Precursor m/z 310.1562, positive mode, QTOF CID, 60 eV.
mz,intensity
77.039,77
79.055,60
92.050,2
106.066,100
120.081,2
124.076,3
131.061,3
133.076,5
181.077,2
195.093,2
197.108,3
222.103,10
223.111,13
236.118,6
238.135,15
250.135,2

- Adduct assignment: [M+H]+
- Elemental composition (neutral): C18H19N3O2
- Detected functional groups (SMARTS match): amide, lactam, benzene ring, pyridine
- SMILES: Cc1cnc(C(=O)N2CCC(=O)N(C)c3ccccc32)cc1C
